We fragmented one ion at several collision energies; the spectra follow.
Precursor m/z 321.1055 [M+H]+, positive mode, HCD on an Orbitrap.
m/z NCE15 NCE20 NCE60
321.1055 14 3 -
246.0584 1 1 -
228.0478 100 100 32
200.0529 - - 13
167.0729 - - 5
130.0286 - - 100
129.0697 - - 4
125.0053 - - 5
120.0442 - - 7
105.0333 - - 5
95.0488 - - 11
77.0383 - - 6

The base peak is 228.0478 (C13H10NOS+) when the collision energy is low and 130.0286 (C8H4NO+) when it is high.
Q: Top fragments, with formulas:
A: 228.0478 C13H10NOS+, 200.0529 C12H10NS+, 130.0286 C8H4NO+
Q: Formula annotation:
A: C19H16N2OS
Q: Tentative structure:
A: Cc1ccc(C2Nc3ccccc3C(=O)N2c2ccccc2)s1
